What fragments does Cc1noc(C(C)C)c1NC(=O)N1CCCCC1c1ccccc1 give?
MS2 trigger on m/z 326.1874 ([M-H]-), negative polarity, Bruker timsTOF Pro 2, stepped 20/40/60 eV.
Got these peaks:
big peaks, > 30 %: 126.056 326.189. mid-size peaks, 5–30 %: 77.040 98.062 123.056 125.049 138.080 166.075 213.103 242.106 282.197. small peaks, ≤ 5 %: 82.066 96.033 160.113 165.068 207.150 285.161.
